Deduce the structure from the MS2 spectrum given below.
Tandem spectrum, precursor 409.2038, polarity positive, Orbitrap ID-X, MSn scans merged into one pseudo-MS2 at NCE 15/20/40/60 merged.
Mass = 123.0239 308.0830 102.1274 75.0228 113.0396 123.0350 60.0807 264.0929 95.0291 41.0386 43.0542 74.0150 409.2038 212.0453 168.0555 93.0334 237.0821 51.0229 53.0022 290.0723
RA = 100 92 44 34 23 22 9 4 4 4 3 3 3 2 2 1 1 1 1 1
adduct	[M+H]+
precursor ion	C23H26FN4O2+
formula	C23H25FN4O2
rdbe	13
smiles	c1ccc(-n2ncc(C(=O)N(CCC)CCC)c2NC(=O)c2cccc(F)c2)cc1
